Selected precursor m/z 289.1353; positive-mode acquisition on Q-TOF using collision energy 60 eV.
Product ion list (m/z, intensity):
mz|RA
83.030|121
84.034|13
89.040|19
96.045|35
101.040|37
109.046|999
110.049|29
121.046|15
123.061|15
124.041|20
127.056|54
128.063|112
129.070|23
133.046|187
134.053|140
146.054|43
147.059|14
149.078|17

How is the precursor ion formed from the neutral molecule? [M+H]+. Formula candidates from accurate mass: C9H17FN8S (-0.2 ppm), C16H17FN2O2 (+2.1 ppm), C9H22F2N4S2 (+9.1 ppm); 26 CHNOPSFCl formulas within 10 ppm. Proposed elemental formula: C16H17FN2O2. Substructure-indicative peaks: 109.046 = fluorobenzyl. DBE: 9. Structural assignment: CCc1nc(C(=O)NC2CC(c3ccccc3F)C2)co1. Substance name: 2-ethyl-N-[(1r,3r)-3-(2-fluorophenyl)cyclobutyl]-1,3-oxazole-4-carboxamide.
